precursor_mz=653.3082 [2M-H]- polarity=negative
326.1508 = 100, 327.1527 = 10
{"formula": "C18H21N3O3", "fragments": "326.1508 C18H20N3O3-", "instrument": "Bruker timsTOF Pro 2", "collision_energy": "40 eV", "ccs": "259.2"}
